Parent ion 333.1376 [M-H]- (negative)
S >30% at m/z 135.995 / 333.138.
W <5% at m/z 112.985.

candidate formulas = C18H23ClN2O2 (+0.2 ppm), C17H23N2O3P (+0.7 ppm), C14H21F3N4S (+2.9 ppm); 26 CHNOPSFCl formulas within 5 ppm
formula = C18H23ClN2O2
precursor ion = C18H22ClN2O2-
smiles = CCC(CC)C1CC(NC(=O)c2ccc(C#N)c(Cl)c2)CCO1
instrument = Orbitrap ID-X
collision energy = 20% (normalized)
